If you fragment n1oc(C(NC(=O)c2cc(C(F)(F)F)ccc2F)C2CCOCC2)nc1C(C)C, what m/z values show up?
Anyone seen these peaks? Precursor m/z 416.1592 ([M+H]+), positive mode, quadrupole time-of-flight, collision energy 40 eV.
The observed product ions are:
above 30% of base peak: 97.065 [C6H9O+], 191.012
5-30%: 208.039, 274.086
below 5%: 79.055, 109.077 [C6H9N2+], 163.017, 304.097
